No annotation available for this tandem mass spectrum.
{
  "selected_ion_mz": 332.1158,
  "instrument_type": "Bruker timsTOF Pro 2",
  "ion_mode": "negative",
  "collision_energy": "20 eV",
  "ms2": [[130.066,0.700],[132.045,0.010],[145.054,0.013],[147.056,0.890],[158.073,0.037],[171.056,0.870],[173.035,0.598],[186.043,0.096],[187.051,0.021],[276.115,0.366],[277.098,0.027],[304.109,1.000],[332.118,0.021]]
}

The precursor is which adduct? [M-H]-. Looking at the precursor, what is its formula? C18H14N5O2-. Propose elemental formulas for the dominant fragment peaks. 304.109 C18H14N3O2-, 276.115 C17H14N3O-, 173.035 C9H5N2O2-, 171.056 C10H7N2O-, 158.073 C9H8N3-, 147.056 C8H7N2O-. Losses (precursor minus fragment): N2 (nitrogen) to 304.109. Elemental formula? C18H15N5O2. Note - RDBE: 14. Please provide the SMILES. Cc1cccc(-n2cc(C(=O)Nc3ccc4c(c3)C(=O)NC4)nn2)c1.
